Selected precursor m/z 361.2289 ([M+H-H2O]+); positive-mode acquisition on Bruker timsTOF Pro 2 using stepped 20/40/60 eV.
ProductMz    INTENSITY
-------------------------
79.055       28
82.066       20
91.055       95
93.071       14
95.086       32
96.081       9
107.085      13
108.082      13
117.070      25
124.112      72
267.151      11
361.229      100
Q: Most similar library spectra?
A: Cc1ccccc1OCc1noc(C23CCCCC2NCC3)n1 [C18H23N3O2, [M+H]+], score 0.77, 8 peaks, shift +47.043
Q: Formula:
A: C24H30N2O2
Q: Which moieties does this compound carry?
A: alcohol, urea, benzene ring, piperidine
Q: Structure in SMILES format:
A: O=C(NCC(Cc1ccccc1)c1ccccc1)N1CCC(O)(C2CC2)CC1
